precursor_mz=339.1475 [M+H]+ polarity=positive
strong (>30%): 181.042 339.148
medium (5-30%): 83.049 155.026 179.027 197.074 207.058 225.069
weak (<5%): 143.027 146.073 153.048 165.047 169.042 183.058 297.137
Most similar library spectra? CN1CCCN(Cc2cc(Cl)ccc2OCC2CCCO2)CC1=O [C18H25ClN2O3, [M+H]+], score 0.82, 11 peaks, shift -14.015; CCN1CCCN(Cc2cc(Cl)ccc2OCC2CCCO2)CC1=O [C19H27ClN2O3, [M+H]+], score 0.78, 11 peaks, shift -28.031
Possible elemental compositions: C17H23ClN2O3 (+1.5 ppm), C15H22N4O3S (-3.1 ppm), C16H28Cl2O3 (-3.9 ppm), C17H23ClF4 (-6.6 ppm); 54 CHNOPSFCl formulas within 10 ppm
Formula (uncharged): C17H23ClN2O3
Fragment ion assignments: 297.137 C15H22ClN2O2+, 225.069 C12H14ClO2+, 207.058 C12H12ClO+, 197.074 C11H14ClO+, 181.042 C10H10ClO+, 179.027 C10H8ClO+, 155.026 C8H8ClO+, 83.049 C5H7O+
Which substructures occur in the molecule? lactam; tertiary amine; benzene ring; aryl chloride
Canonical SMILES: O=C1CCN(Cc2cc(Cl)ccc2OCC2CCCO2)CCN1
Which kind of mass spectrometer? Bruker timsTOF Pro 2
CE: 20 eV
CCS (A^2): 178.1
